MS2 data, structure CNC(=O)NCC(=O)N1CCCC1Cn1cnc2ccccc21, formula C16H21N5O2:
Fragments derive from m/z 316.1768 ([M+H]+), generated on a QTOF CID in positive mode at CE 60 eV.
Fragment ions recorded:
-----
84.0812, 100
112.0761, 36
167.0819, 33
96.0812, 12
139.0869, 10
82.0656, 7
141.1029, 3
97.0401, 3
-----
